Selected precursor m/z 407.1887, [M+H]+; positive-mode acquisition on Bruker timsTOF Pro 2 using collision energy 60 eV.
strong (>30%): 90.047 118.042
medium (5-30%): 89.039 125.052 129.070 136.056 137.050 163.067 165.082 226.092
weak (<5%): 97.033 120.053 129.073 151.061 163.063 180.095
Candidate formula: C23H23FN4O2. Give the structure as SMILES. Cc1ccc(OCc2cccc(C(=O)NC3CCN(c4ncccc4F)C3)c2)cn1.
